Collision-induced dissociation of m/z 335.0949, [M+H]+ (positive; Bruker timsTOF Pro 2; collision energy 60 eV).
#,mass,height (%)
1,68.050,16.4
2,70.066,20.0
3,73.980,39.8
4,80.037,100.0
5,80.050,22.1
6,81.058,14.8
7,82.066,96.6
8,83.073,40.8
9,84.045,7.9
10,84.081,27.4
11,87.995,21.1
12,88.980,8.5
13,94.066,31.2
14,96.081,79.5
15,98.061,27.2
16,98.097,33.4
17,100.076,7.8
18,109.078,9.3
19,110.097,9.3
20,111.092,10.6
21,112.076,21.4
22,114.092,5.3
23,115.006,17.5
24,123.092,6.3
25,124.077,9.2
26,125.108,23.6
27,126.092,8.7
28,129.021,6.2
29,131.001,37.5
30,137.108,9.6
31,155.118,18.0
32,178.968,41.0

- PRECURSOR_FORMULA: C12H20ClN4O3S+
- Main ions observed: 96.081 C6H10N+, 82.066 C5H8N+, 80.037 C4H4N2+
- Which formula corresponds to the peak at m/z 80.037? C4H4N2+
- Neutral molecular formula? C12H19ClN4O3S
- Calculate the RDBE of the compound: 5
- Molecular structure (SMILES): O=S(=O)(c1c(Cl)cnn1C)N1CCOC2CCN(C)CC21
